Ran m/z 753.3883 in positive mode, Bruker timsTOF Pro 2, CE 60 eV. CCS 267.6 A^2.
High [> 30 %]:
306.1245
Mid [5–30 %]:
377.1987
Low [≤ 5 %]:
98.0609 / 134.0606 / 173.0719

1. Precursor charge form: [2M+H]+
2. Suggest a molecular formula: C22H24N4O2
3. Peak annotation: 377.1987 C22H25N4O2+, 306.1245 C18H16N3O2+, 173.0719 C10H9N2O+
4. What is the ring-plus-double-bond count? 13
5. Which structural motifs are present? amide, aniline nitrogen, benzene ring, pyridine, pyrrolidine, pyrimidine
6. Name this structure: 9-methyl-2-({[2-methyl-4-(pyrrolidine-1-carbonyl)phenyl]amino}methyl)-4H-pyrido[1,2-a]pyrimidin-4-one
7. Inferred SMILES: Cc1cc(C(=O)N2CCCC2)ccc1NCc1cc(=O)n2cccc(C)c2n1
